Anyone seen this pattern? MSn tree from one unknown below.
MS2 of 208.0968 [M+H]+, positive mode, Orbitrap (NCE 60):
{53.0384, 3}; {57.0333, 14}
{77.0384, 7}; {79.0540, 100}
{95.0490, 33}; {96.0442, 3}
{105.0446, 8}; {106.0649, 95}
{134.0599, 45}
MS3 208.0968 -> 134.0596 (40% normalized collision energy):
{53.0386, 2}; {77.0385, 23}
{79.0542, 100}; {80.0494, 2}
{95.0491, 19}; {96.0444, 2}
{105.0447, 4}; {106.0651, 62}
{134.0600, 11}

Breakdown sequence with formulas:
C11H14NO3+ -(C3H6O2)-> C8H8NO+
Q: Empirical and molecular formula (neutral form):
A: C11H13NO3
Q: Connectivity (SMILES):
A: CCC(=O)Nc1c(C)cccc1C(=O)O
